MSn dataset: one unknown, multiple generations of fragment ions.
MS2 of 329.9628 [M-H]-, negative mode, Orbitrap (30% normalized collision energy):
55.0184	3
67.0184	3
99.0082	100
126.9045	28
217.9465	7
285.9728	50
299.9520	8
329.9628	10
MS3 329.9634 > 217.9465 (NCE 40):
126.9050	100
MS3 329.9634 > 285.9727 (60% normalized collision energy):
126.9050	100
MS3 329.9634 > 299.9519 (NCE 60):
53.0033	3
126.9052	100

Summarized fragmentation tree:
C11H9INO3- -(C5H4O3)-> C6H5IN-
C11H9INO3- -(CO2)-> C10H9INO-
C11H9INO3- -(CH2O)-> C10H7INO2-
Formula	C11H10INO3
Smiles	O=C(O)C1CC(=O)N(c2ccc(I)cc2)C1
Name	1-(4-iodophenyl)-5-oxopyrrolidine-3-carboxylic acid
